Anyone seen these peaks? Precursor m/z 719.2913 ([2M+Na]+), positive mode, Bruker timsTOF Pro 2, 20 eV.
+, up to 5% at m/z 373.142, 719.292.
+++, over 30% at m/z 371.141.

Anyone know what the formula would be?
C18H24N2O3S
